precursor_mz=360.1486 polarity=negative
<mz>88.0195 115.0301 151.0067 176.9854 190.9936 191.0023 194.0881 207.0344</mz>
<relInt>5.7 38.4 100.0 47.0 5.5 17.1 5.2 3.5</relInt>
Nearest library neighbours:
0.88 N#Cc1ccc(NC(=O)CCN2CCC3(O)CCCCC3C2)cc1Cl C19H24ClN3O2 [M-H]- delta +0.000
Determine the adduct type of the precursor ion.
[M-H]-
Neutral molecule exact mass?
361.1557
Determine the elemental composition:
C19H24ClN3O2
Annotate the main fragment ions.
176.9854 C8H2ClN2O-; 151.0067 C7H4ClN2-; 115.0301 C7H3N2-
Double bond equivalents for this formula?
9
Suggested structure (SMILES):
CC1(C)CN(CCC(=O)Nc2ccc(C#N)c(Cl)c2)C1C1CCCO1
MS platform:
Bruker timsTOF Pro 2
Collision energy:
60 eV
Collision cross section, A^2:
211.2
